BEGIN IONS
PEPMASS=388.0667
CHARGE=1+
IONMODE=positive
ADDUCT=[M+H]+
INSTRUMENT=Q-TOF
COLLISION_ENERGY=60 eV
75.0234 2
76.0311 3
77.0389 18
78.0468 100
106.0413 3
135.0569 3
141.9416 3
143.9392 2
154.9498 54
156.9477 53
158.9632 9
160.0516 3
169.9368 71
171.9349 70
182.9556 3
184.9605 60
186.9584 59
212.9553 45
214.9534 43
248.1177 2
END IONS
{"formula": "C18H18BrN3O2", "smiles": "CCCn1c(NC(=O)c2cc(OC)ccc2Br)nc2ccccc21"}
